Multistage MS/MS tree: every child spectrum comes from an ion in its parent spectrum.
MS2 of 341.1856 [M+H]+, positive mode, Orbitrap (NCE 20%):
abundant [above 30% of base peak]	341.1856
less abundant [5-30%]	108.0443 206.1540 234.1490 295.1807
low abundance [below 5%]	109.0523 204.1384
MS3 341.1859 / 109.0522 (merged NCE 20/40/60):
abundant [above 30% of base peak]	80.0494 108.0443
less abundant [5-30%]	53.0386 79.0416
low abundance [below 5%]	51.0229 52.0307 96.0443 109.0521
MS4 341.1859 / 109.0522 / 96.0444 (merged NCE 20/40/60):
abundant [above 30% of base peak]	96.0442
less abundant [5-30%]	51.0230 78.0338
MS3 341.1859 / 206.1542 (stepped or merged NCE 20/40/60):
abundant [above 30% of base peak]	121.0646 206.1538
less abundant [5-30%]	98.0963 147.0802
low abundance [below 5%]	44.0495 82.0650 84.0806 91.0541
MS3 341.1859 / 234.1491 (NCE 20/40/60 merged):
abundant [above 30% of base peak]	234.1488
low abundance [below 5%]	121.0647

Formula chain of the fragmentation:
C20H25N2O3+, minus C14H18NO2 gives C6H7NO+, minus CH gives C5H6NO+
C20H25N2O3+, minus C7H5NO2 gives C13H20NO+
C20H25N2O3+, minus C6H5NO gives C14H20NO2+
formula	C20H24N2O3
smiles	COc1ccc(CC2CCN(C(=O)C(O)c3cccnc3)CC2)cc1
